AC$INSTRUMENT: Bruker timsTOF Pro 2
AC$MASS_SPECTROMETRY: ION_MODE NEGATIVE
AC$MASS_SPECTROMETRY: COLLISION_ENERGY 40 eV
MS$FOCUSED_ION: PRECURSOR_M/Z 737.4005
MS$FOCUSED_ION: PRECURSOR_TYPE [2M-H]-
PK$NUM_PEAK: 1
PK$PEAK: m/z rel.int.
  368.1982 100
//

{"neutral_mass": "369.2052", "formula": "C21H27N3O3", "fragments": "368.1982 C21H26N3O3-"}
